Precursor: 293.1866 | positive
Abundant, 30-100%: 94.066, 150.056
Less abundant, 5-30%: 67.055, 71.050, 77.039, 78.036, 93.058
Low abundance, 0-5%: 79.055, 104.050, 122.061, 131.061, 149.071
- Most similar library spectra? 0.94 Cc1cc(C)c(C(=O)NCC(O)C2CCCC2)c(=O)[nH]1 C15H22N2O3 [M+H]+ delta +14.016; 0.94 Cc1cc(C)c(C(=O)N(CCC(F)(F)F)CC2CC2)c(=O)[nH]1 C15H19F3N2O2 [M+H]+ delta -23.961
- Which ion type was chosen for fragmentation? [M+H]+
- Formulas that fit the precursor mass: C9H24N8OS (-0.2 ppm), C16H24N2O3 (+2.2 ppm), C14H29O4P (-3.5 ppm), C9H21FN8O2 (+7.4 ppm), C13H28N2O3S (-9.4 ppm); 13 CHNOPSFCl formulas within 10 ppm
- What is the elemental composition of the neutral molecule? C16H24N2O3
- Parent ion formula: C16H25N2O3+
- Putative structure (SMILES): Cc1cc(C)c(C(=O)NC(C)CCC2CCCO2)c(=O)[nH]1
- MS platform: Bruker timsTOF Pro 2
- Energy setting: 60 eV
- CCS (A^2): 169.2
